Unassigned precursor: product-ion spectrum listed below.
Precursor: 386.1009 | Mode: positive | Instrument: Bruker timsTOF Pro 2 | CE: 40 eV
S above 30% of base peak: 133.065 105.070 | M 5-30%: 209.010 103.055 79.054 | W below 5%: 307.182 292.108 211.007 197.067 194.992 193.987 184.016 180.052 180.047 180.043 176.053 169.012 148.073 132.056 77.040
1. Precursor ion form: [M+H]+
2. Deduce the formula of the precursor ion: C18H17ClN5O3+
3. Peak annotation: 133.065 C9H9O+; 105.070 C8H9+; 79.054 C6H7+
4. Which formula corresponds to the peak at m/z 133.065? C9H9O+
5. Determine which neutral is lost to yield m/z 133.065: C9H8ClN5O2
6. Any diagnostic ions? 77.040 = phenyl
7. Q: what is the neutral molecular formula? C18H16ClN5O3
8. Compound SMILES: COc1cc(-n2cnnn2)c(Cl)cc1C(=O)NC1CCOc2ccccc21
